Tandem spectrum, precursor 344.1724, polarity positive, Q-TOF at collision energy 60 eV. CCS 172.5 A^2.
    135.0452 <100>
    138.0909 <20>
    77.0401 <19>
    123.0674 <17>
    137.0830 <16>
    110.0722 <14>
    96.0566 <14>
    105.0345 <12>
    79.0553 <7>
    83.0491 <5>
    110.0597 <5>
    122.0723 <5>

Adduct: [M+H]+
Formula: C17H21N5O3
Diagnostic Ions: 135.0452 = methylenedioxybenzyl or methoxybenzoyl, 77.0401 = phenyl
Smiles: Cc1nnc2n1CCN(C(C)C(=O)NCc1ccc3c(c1)OCO3)C2
